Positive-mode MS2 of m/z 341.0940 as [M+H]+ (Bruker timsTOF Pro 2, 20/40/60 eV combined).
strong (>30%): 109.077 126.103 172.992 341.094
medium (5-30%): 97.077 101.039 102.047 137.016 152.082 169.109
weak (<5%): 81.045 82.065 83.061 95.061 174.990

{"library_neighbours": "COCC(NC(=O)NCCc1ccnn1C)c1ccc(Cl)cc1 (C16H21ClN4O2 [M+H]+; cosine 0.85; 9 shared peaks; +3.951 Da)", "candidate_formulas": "C12H21ClN2O5S (+2.2 ppm), C15H18Cl2N4O (+2.8 ppm), C14H17F4O3P (+4.6 ppm); 102 CHNOPSFCl formulas within 10 ppm", "formula": "C15H18Cl2N4O", "fragments": "172.992 C8H7Cl2+, 169.109 C7H13N4O+, 152.082 C7H10N3O+, 137.016 C8H6Cl+, 126.103 C6H12N3+, 109.077 C6H9N2+, 102.047 C8H6+, 97.077 C5H9N2+", "smiles": "CC(NC(=O)NCCc1ccnn1C)c1ccc(Cl)c(Cl)c1"}
